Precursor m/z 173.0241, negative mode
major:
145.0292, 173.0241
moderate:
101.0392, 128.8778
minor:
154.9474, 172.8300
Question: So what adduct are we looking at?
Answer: [M-H]-
Question: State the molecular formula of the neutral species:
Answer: C10H6O3
Question: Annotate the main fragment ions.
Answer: 145.0292 C9H5O2-, 101.0392 C8H5-
Question: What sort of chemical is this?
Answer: Naphthoquinones
Question: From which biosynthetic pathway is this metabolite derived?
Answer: Polyketides > Naphthalenes > Naphthoquinones
Question: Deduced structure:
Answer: O=C1C=C(O)c2ccccc2C1=O
Question: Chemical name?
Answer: Lawsone
Question: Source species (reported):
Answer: Impatiens balsamina, Lawsonia inermis, Impatiens parviflora, among others
Question: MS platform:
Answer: Orbitrap ID-X
Question: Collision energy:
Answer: NCE 20/30/60 merged
